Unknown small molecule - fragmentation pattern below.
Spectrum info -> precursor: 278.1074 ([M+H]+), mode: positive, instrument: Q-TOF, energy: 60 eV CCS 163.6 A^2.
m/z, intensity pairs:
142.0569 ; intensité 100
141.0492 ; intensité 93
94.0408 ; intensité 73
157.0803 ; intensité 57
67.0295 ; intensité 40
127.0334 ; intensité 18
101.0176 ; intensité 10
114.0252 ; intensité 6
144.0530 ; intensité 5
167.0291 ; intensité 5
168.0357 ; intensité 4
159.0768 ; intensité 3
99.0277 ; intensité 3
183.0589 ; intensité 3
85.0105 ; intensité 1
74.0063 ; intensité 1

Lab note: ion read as [M+H]+, so M = 278.1074 - 1.0073 = 277.1001 Da.
Candidates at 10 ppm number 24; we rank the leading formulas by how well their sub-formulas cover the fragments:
C9H16FN5O2S -2.7 ppm, 100%
C12H15N5OS +1.4 ppm, 98%
C10H20N3O2PS -4.6 ppm, 98%
C11H20ClN3OS -5.2 ppm, 97%
Tied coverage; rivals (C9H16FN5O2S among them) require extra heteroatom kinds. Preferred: C12H15N5OS, +1.4 ppm, RDBE 8.
Here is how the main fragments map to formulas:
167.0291 C7H7N2OS+, loss of C5H9N3
157.0803 C7H13N2S+, loss of C5H3N3O
142.0569 C6H10N2S+, loss of C6H6N3O
141.0492 C6H9N2S+, loss of C6H7N3O
101.0176 C3H5N2S+, loss of C9H11N3O
94.0408 C4H4N3+, loss of C8H12N2OS
It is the C12H15N5OS compound drawn as CC(C)(C)c1csc(NC(=O)c2nccnc2N)n1.
